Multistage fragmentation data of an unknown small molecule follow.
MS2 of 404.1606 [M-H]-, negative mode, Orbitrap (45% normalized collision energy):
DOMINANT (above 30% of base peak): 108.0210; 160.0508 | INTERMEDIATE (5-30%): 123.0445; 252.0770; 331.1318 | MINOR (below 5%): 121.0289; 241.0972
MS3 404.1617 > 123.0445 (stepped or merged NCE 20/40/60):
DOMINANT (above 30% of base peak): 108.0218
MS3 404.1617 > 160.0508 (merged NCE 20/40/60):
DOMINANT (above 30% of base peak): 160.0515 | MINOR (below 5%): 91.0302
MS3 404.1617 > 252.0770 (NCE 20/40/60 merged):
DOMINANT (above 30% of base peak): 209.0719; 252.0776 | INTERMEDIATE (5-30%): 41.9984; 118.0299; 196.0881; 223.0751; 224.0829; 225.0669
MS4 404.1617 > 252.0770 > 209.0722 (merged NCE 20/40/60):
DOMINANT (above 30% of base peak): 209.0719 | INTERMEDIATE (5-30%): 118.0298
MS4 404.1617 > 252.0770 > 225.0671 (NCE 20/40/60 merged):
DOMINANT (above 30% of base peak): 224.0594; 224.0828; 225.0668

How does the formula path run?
C23H22N3O4- -(C16H15N3O2)-> C7H7O2-
C23H22N3O4- -(C15H16O3)-> C8H6N3O-
C23H22N3O4- -(C9H12O2)-> C14H10N3O2- -(CHNO)-> C13H9N2O-
C23H22N3O4- -(C9H12O2)-> C14H10N3O2- -(CHN)-> C13H9N2O2-
formula	C23H23N3O4
smiles	COc1ccc(OCC(=O)Nc2c(C#N)c(C)c(C)n2-c2ccc(OC)cc2)cc1
